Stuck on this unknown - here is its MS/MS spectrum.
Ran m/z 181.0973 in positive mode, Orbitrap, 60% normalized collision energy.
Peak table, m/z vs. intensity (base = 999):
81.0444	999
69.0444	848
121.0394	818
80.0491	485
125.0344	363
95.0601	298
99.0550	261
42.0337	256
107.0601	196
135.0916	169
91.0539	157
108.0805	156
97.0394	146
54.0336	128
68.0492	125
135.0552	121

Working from [M+H]+: M = 181.0973 - 1.0073 = 180.0900 Da.
No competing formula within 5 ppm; C9H12N2O2 fits at +0.8 ppm with RDBE 5.
Which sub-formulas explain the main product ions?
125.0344 C5H5N2O2+, loss of C4H8
121.0394 C6H5N2O+, loss of C3H8O
95.0601 C5H7N2+, loss of C4H6O2
81.0444 C4H5N2+, loss of C5H8O2
69.0444 C3H5N2+, loss of C6H8O2
What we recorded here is 5-methyl-4H,5H,6H,7H-pyrazolo[1,5-a]pyridine-3-carboxylic acid, with formula C9H12N2O2 and SMILES CC1CCn2ncc(C(=O)O)c2C1.
